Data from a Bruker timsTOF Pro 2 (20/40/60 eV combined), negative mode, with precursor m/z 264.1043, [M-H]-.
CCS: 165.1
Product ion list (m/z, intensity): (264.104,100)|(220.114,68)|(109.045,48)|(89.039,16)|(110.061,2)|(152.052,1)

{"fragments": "220.114 C13H15FNO-, 109.045 C7H6F-, 89.039 C7H5-", "formula": "C14H16FNO3", "groups": "carboxylic acid; amide; benzene ring; aryl fluoride", "smiles": "Cc1ccc(C(=O)NC2(C(=O)O)CCCC2)cc1F"}
